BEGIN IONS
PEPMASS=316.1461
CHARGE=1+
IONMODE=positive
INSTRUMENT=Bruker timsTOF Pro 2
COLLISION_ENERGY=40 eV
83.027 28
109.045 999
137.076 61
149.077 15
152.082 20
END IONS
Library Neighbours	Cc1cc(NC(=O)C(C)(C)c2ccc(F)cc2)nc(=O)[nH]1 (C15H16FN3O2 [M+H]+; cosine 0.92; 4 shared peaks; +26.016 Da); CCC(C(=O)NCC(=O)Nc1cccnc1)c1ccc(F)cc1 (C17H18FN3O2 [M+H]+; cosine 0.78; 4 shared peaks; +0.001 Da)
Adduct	[M+H]+
Formula	C17H18FN3O2
Precursor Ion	C17H19FN3O2+
Diagnostic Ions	109.045 = fluorobenzyl
Rdbe	10
Smiles	o1nc(-c2coc(CCC)n2)nc1C(C)Cc1cccc(F)c1
